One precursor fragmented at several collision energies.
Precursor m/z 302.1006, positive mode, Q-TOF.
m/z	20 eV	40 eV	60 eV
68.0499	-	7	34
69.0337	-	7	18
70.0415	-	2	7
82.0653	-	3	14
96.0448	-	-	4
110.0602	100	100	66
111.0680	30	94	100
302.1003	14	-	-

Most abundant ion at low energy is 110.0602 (C6H8NO+); at high energy it is 111.0680 (C6H9NO+).
Adduct: [M+H]+
Fragments: 111.0680 C6H9NO+, 110.0602 C6H8NO+, 82.0653 C5H8N+, 68.0499 C4H6N+
Formula: C14H14F3NO3
Smiles: Cc1nc(COc2ccc(OCC(F)(F)F)cc2)oc1C
